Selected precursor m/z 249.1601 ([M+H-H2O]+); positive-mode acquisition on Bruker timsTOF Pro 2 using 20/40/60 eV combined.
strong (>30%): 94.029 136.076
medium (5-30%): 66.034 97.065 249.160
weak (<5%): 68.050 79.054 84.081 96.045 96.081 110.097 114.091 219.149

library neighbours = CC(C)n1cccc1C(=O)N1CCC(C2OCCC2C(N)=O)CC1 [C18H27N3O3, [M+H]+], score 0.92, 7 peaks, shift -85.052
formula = C14H22N2O3
smiles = c1(C(=O)NCC2(O)CCOCC2)cccn1C(C)C
